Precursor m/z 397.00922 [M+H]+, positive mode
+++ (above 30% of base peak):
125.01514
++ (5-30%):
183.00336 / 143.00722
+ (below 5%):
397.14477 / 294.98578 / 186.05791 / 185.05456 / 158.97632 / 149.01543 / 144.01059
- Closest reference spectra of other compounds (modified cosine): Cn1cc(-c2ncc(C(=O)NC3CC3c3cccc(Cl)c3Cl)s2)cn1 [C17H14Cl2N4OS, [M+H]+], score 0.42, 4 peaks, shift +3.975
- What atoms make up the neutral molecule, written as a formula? C18H15Cl3N2S
- The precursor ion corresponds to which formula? C18H16Cl3N2S+
- For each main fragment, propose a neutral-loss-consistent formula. 183.00336 C9H8ClS+, 125.01514 C7H6Cl+
- Key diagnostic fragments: 125.01514 = chlorobenzyl
- What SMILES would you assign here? Clc1ccc(CSC(Cn2ccnc2)c2ccc(Cl)cc2Cl)cc1
- Instrument: Orbitrap ID-X
- Which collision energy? NCE 30
